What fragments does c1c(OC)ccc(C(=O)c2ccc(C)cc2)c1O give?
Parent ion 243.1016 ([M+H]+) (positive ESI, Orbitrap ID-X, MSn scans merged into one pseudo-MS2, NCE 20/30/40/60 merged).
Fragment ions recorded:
[41.0387 <0.03>; 52.0308 <0.16>; 65.0386 <0.13> [C5H5+]; 67.0542 <0.04> [C5H7+]; 80.0256 <0.06> [C5H4O+]; 91.0542 <0.18> [C7H7+]; 95.0491 <0.33> [C6H7O+]; 108.0206 <0.11> [C6H4O2+]; 109.0647 <0.04> [C7H9O+]; 119.0492 <0.15> [C8H7O+]; 151.0390 <1.00> [C8H7O3+]; 243.1022 <0.13> [C15H15O3+]]
